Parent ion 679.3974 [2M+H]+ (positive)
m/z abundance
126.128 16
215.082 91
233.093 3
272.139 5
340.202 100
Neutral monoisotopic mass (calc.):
339.1947
Elemental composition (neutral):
C20H25N3O2
Assigned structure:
COc1cccc(-c2nc(C(=O)N(C3CCCC3)C3CC3)c(C)[nH]2)c1
Instrument:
Bruker timsTOF Pro 2
Which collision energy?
stepped 20/40/60 eV
CCS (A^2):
256.0
